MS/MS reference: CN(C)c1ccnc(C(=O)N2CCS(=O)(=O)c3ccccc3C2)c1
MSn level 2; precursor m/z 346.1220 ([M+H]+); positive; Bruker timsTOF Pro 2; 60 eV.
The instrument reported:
77.039[26][C6H5+] 78.035[23][C5H4N+] 79.043[189][C5H5N+]
80.038[36] 80.050[68][C5H6N+] 81.058[83]
92.051[81][C6H6N+] 93.046[21][C5H5N2+] 93.058[114]
94.066[184] 95.062[85] 104.050[56][C7H6N+]
105.045[61][C6H5N2+] 106.054[365][C6H6N2+] 119.061[49][C7H7N2+]
121.077[999][C7H9N2+] 139.087[69] 148.088[25][C8H10N3+]
Ion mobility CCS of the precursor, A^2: 178.9
